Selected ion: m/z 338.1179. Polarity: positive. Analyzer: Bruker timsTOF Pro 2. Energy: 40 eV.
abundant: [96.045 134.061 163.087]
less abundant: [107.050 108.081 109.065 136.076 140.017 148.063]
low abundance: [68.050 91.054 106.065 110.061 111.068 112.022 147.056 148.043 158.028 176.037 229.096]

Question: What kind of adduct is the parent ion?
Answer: [M+H]+
Question: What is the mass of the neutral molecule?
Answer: 337.1096
Question: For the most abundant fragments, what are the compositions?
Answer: 163.087 C9H11N2O+; 148.063 C8H8N2O+; 147.056 C8H7N2O+; 109.065 C7H9O+; 107.050 C7H7O+
Question: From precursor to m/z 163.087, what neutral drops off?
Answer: C6H9NO3S
Question: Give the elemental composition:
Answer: C15H19N3O4S
Question: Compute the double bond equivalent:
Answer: 8
Question: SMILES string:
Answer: COc1cc(C)ccc1-c1noc(CC2CNCCS2(=O)=O)n1
Question: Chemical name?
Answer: 2-{[3-(2-methoxy-4-methylphenyl)-1,2,4-oxadiazol-5-yl]methyl}-1lambda6-thiomorpholine-1,1-dione
